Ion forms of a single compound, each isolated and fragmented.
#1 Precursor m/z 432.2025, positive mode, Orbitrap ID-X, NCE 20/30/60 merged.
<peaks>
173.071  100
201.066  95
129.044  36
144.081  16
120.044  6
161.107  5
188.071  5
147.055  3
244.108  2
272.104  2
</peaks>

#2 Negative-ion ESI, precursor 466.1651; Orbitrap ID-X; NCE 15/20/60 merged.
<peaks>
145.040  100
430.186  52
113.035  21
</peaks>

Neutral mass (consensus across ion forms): 431.1952 from 432.2025 as [M+H]+, 431.1957 from 466.1651 as [M+Cl]-
Write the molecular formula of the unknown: C24H25N5O3. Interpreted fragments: from the [M+H]+ precursor, 201.066 C11H9N2O2+, 173.071 C10H9N2O+, 161.107 C10H13N2+, 144.081 C10H10N+, 129.044 C8H5N2+. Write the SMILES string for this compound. CC(NC(=O)C(C)n1cnc2ccccc2c1=O)C(=O)NCCc1c[nH]c2ccccc12.
